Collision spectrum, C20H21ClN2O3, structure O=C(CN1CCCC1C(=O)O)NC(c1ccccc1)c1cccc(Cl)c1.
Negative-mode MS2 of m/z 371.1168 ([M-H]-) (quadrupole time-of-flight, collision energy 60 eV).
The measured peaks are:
strong (>30%): 102.035 [C7H4N-] 114.056 [C5H8NO2-]
medium (5-30%): 82.029 [C4H4NO-] 111.001 [C6H4Cl-] 126.055 [C6H8NO2-] 142.068 150.011 [C8H5ClN-] 180.084 [C13H10N-] 206.061 [C14H8NO-]
weak (<5%): 98.025 [C4H4NO2-] 110.061 [C6H8NO-] 141.047 201.051 226.043 [C14H9ClN-] 242.034
Collision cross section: 259.1
